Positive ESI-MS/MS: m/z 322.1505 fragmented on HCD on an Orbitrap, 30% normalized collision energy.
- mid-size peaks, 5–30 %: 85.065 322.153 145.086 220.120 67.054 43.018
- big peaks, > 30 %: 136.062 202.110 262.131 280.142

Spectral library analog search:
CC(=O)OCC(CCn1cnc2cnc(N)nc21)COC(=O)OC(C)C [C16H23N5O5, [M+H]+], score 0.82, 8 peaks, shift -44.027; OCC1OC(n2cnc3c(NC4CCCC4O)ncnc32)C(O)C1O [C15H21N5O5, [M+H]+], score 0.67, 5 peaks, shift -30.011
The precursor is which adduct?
[M+H]+
What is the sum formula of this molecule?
C14H19N5O4
Likely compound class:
Organoheterocyclic compounds > Imidazopyrimidines > Purines and purine derivatives
Which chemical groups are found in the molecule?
ester; imidazole; pyrimidine
Record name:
famciclovir
Structure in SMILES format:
CC(=O)OCC(CCn1cnc2cnc(N)nc21)COC(C)=O
